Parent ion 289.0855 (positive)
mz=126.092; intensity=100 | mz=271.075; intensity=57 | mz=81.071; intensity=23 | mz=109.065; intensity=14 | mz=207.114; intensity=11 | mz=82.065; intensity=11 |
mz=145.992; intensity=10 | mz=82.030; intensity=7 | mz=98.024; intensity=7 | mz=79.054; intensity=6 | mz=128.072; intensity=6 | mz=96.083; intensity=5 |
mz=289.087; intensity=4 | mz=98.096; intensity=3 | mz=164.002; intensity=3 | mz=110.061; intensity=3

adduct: [M+H]+
neutral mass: 288.0780
candidate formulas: C11H16N2O5S (+0.8 ppm), C9H18FO7P (+2.8 ppm), C14H12F4O2 (+3.1 ppm), C12H17FN2OS2 (+5.5 ppm), C10H19F2O3PS (+7.5 ppm); 53 CHNOPSFCl formulas within 10 ppm
formula: C11H16N2O5S
fragments: 271.075 C11H15N2O4S+, 126.092 C7H12NO+, 109.065 C7H9O+, 82.065 C5H8N+, 81.071 C6H9+
smiles: CC1CCC(C(=O)O)CN1S(=O)(=O)Cc1ccon1
instrument: Bruker timsTOF Pro 2
collision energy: 20/40/60 eV combined
ccs: 153.3
